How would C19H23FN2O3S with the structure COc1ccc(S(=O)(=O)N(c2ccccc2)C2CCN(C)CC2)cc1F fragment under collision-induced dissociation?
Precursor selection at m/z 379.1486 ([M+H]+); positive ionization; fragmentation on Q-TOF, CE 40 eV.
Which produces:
98.0972:100[C6H12N+] 97.0892:29[C6H11N+] 96.0816:16[C6H10N+] 70.0655:13[C4H8N+] 82.0655:10[C5H8N+]
